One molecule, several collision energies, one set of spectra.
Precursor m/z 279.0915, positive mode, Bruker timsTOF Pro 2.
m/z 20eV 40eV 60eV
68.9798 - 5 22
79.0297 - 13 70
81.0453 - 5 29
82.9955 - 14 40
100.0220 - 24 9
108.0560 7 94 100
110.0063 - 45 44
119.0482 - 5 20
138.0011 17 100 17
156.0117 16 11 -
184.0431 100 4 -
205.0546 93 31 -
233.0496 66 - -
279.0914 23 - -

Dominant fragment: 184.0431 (C8H10NO2S+) at low energy, 108.0560 (C5H6N3+) at high energy.
Adduct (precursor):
[M+H]+
Write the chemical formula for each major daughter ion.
233.0496 C10H9N4OS+, 205.0546 C9H9N4S+, 184.0431 C8H10NO2S+, 156.0117 C6H6NO2S+, 138.0011 C6H4NOS+, 110.0063 C5H4NS+, 108.0560 C5H6N3+, 100.0220 C4H6NS+
Anyone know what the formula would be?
C12H14N4O2S
Identify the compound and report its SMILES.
CCOC(=O)c1nc(CNc2cnccn2)sc1C
